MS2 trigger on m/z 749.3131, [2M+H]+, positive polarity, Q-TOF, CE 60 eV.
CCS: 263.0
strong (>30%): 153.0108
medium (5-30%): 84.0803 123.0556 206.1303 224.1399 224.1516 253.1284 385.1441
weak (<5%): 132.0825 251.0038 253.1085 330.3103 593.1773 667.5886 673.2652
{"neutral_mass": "374.1510", "formula": "C19H23ClN4O2", "smiles": "CCc1cc(C(=O)N2CC(NC(=O)c3c(C)cccc3Cl)CC2C)[nH]n1"}
